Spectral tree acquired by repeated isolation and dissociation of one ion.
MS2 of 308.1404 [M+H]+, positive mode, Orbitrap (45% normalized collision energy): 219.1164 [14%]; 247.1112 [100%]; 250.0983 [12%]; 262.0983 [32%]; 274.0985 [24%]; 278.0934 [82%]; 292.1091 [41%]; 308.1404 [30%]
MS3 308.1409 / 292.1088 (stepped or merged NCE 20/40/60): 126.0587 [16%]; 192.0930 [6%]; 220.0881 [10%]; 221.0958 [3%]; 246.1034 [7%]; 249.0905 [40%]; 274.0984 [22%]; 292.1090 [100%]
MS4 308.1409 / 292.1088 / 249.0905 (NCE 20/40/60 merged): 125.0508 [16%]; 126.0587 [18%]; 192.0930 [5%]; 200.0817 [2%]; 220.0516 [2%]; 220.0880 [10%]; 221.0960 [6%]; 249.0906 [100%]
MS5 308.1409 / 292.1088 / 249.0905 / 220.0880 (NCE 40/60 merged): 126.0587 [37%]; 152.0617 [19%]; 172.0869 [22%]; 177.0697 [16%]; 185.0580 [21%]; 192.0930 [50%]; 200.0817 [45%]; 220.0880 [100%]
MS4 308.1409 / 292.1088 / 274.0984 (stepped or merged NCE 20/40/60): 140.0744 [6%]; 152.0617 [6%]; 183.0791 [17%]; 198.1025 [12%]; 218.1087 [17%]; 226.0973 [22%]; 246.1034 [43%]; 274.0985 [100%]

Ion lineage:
C15H19FN3O3+, minus CH4 gives C14H15FN3O3+, minus C2H3O gives C12H12FN3O2+, minus CHO gives C11H11FN3O+
C15H19FN3O3+, minus CH4 gives C14H15FN3O3+, minus H2O gives C14H13FN3O2+
1. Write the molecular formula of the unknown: C15H18FN3O3
2. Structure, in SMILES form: CCc1ncnc(Nc2cc(OC)c(OC)c(OC)c2)c1F
